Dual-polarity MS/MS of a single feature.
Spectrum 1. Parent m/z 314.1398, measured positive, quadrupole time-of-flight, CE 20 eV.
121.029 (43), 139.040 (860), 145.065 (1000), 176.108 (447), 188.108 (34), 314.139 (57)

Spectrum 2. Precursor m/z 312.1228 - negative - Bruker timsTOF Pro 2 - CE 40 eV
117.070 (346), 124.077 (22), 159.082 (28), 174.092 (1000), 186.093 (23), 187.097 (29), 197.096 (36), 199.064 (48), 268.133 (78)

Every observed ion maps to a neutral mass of 313.1325 from 314.1398 as [M+H]+; 313.1301 from 312.1228 as [M-H]-.
What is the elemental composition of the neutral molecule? C18H19NO4. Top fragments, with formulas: from the [M+H]+ precursor, 188.108 C12H14NO+; 176.108 C11H14NO+; 145.065 C10H9O+; 139.040 C7H7O3+; 121.029 C7H5O2+. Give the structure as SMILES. Cc1oc(CN(C)C(=O)c2ccc3c(c2)CCC3)cc1C(=O)O.
